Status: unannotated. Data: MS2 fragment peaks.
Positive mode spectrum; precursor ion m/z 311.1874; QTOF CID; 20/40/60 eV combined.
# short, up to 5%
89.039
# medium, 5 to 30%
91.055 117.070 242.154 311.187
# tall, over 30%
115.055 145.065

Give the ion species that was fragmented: [M+H]+. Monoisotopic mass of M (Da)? 310.1794. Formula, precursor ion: C18H23N4O+. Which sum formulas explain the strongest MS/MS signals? 145.065 C10H9O+, 115.055 C9H7+, 91.055 C7H7+. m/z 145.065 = C10H9O+. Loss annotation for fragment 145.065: C8H14N4. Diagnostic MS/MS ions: 91.055 = benzyl/tropylium. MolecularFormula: C18H22N4O. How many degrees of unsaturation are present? 10. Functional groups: amide, benzene ring, piperidine. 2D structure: C1(c2cccc(C(=O)N3CCC(Cn4cnnc4)CC3)c2)CC1.
